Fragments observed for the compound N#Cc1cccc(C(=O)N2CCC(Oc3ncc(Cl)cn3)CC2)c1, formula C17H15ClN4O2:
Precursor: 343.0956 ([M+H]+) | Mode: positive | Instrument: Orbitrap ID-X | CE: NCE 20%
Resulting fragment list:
46.065 = 6, 130.028 = 11, 131.000 = 6, 213.102 = 100, 298.037 = 21
343.095 = 8
